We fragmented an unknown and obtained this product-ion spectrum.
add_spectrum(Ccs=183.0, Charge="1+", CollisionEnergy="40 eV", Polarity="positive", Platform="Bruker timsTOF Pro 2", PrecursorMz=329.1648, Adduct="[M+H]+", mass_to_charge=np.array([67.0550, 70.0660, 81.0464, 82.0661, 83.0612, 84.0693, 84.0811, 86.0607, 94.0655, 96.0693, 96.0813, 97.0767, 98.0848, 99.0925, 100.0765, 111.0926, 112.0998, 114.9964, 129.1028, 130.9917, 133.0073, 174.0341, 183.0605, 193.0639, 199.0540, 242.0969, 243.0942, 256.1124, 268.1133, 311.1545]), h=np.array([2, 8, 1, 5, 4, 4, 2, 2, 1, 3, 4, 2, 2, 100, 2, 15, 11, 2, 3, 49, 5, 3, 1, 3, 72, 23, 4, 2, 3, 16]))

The [M+H]+ assignment implies a neutral mass of 329.1648 - 1.0073 = 328.1575 Da.
Accurate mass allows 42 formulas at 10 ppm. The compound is C14H24N4O3S (+1.9 ppm, 5 rings plus double bonds).
Reading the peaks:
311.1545 C14H23N4O2S+, loss of water (H2O)
242.0969 C10H16N3O2S+, loss of C4H9NO
199.0540 C8H11N2O2S+, loss of C6H14N2O
130.9917 C3H3N2O2S+, loss of C11H22N2O
112.0998 C6H12N2+, loss of C8H13N2O3S
111.0926 C6H11N2+, loss of C8H14N2O3S
99.0925 C5H11N2+, loss of C9H14N2O3S
82.0661 C5H8N+, loss of C9H17N3O3S
70.0660 C4H8N+, loss of C10H17N3O3S
Identified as n1(C2CCCC2)cc(S(=O)(=O)N2CCN(C)C(CO)C2)cn1 (molecular formula C14H24N4O3S).
